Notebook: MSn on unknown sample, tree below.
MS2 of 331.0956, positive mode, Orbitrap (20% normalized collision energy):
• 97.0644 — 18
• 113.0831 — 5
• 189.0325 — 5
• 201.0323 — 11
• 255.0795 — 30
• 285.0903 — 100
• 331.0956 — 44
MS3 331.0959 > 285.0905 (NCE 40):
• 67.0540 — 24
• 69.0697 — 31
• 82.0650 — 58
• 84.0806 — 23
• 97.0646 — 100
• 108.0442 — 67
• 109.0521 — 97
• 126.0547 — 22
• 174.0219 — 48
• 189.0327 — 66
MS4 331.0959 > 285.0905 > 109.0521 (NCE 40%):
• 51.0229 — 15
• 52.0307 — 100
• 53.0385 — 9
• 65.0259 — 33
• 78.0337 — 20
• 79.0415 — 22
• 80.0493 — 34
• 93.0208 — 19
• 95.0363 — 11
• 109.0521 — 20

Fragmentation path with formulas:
C13H19N2O6S+ -(CH2O2)-> C12H17N2O4S+ -(C6H10NO3S)-> C6H7NO+
Note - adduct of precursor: [M+H]+
State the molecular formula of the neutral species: C13H18N2O6S
Deduced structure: COc1cncc(S(=O)(=O)NCC2(C(=O)O)CCOCC2)c1
